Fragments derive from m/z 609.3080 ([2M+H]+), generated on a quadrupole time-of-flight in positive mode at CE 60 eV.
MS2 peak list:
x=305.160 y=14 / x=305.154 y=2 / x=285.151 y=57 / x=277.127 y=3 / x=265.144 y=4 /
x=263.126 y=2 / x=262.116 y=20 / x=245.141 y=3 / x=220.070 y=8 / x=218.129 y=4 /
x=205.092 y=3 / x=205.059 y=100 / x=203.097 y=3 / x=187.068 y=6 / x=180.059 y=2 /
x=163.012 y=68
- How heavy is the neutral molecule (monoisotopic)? 304.1511
- Assigned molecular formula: C13H19F3N4O
- Groups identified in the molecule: amide, secondary amine, pyrazole, trifluoromethyl
- Propose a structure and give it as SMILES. CC(C)n1ncc(C(=O)N2CCCNCC2)c1C(F)(F)F
- Putative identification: 1-[1-(propan-2-yl)-5-(trifluoromethyl)-1H-pyrazole-4-carbonyl]-1,4-diazepane
